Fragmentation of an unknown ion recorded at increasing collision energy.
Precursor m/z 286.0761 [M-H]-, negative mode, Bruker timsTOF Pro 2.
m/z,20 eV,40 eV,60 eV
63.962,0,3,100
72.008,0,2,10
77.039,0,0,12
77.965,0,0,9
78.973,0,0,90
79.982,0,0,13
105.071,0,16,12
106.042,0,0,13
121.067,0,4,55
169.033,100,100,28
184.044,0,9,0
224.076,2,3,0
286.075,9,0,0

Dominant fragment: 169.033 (C8H9O2S-) at low energy, 63.962 (O2S-) at high energy.
Question: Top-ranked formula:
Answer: C12H17NO5S
Question: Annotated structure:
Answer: CCc1ccccc1S(=O)(=O)NC(C(=O)O)C(C)O
